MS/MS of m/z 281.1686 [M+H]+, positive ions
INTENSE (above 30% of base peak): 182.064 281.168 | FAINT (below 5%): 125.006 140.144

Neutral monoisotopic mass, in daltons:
280.1609
Which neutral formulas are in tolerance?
C15H24N2OS (+1.4 ppm), C12H25FN2O2S (-2.7 ppm), C14H26ClFO2 (+2.8 ppm), C20H21F (-5.0 ppm), C17H25ClO (+6.9 ppm); 16 CHNOPSFCl formulas within 10 ppm
Identify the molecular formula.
C15H24N2OS
In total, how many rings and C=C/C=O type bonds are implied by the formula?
5
Identify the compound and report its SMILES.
Cc1cc(C(=O)NC(C)CN2CCC(C)CC2)cs1
Identity:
5-methyl-N-[1-(4-methylpiperidin-1-yl)propan-2-yl]thiophene-3-carboxamide
Instrument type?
Bruker timsTOF Pro 2
Energy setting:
20 eV
CCS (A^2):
169.6
